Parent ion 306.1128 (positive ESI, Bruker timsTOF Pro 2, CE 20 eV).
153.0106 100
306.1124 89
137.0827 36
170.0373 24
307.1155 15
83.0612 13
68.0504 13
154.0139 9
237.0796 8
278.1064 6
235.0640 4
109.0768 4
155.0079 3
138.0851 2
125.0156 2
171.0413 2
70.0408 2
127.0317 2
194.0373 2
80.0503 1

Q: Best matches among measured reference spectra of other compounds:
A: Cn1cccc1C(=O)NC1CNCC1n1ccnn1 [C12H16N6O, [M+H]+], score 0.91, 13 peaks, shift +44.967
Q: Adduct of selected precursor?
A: [M+H]+
Q: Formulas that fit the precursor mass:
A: C6H18Cl2FN9 (+2.9 ppm), C14H16ClN5O (+3.9 ppm), C12H12FN7O2 (+6.1 ppm), C8H17F2N3O7 (+6.8 ppm), C12H20NO6P (+8.8 ppm); 45 CHNOPSFCl formulas within 10 ppm
Q: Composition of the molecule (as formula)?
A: C14H16ClN5O
Q: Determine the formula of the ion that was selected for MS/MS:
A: C14H17ClN5O+
Q: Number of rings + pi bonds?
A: 9
Q: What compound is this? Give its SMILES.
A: Cc1cccc(C(=O)NC2CNCC2n2ccnn2)c1Cl
Q: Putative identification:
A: 2-chloro-3-methyl-N-[(3R,4S)-4-(1H-1,2,3-triazol-1-yl)pyrrolidin-3-yl]benzamide
